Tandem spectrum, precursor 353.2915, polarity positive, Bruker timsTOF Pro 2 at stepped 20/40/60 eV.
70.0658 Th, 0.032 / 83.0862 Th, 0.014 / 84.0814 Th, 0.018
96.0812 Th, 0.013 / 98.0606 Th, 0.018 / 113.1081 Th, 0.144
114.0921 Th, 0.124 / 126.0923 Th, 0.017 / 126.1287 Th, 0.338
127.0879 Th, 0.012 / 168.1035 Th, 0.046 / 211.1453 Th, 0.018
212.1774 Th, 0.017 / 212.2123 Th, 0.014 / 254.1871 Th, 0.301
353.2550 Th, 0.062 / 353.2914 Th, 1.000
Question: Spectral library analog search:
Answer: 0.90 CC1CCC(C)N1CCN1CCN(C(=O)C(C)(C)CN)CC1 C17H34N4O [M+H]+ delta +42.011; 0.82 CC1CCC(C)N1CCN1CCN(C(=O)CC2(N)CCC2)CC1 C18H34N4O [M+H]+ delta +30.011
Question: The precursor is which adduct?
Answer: [M+H]+
Question: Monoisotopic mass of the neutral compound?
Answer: 352.2838
Question: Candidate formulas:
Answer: C19H36N4O2 (+1.1 ppm), C16H37FN4O3 (-2.1 ppm), C14H37ClN8 (+3.6 ppm), C12H33FN10O (+5.5 ppm), C17H35F3N4 (+8.1 ppm); 8 CHNOPSFCl formulas within 10 ppm
Question: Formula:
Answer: C19H36N4O2
Question: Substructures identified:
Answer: amide; secondary amine; tertiary amine; piperazine; pyrrolidine
Question: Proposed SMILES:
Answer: CC1CCC(C)N1CCN1CCN(C(=O)CNCC2CCCO2)CC1
